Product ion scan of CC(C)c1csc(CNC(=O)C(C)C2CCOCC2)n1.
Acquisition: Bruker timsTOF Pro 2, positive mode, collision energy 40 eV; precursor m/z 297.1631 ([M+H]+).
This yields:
large (over 30%):
140.054,97.065,83.049
medium (5 to 30%):
113.096,99.026,95.086,85.011
small (up to 5%):
157.081,113.042,100.034,94.065,93.071,83.086,81.071,79.054,77.039
CCS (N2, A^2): 170.5
